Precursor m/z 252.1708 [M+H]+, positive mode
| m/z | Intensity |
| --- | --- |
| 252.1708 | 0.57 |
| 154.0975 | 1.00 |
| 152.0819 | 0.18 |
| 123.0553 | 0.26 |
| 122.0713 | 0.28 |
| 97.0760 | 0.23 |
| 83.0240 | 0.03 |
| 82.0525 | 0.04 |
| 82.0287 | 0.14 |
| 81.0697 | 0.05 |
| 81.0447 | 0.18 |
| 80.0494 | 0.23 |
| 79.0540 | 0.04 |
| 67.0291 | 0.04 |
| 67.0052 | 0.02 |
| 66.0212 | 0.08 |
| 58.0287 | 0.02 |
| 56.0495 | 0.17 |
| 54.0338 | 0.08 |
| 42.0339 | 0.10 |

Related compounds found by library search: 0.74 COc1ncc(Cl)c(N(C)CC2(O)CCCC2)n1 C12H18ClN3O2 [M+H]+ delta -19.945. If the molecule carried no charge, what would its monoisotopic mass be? 251.1634. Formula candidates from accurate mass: C13H21N3O2 (+0.6 ppm), C10H22FN3O3 (-4.0 ppm), C8H22ClN7 (+4.0 ppm). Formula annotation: C13H21N3O2. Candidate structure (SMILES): N(C)(CC1(O)CCCC1)c1cc(C)nc(OC)n1. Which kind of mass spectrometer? Orbitrap ID-X, MSn scans merged into one pseudo-MS2. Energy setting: stepped or merged NCE 20/40/45/60.
